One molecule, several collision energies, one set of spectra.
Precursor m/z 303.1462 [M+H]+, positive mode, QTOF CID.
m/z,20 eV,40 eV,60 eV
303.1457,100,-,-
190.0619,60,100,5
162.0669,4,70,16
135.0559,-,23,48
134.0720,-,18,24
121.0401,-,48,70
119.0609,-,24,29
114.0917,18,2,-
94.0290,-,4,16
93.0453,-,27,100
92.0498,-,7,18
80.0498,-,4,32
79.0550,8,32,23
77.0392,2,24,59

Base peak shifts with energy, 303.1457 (C15H19N4O3+) first, then 93.0453 (C5H5N2+) at the top of the ramp.
Fragments	190.0619 C9H8N3O2+; 162.0669 C8H8N3O+; 135.0559 C7H7N2O+; 134.0720 C7H8N3+; 121.0401 C6H5N2O+; 119.0609 C7H7N2+; 114.0917 C6H12NO+; 94.0290 C5H4NO+
Formula	C15H18N4O3
Smiles	o1cccc1-c1nn(C)cc1NC(=O)N1CC2C(CO)C2C1
